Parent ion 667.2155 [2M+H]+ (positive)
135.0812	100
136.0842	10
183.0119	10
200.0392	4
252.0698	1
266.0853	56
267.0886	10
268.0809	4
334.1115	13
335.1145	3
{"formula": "C17H19NO4S", "smiles": "CS(=O)(=O)c1cccc(C(=O)N2CCCCC2c2ccco2)c1", "instrument": "Bruker timsTOF Pro 2", "collision_energy": "40 eV", "ccs": "244.4"}
